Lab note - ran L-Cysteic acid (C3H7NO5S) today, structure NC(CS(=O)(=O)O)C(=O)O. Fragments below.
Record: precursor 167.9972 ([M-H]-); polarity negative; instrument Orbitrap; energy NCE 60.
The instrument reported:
strong, 30-100%:
71.0137	80.9650
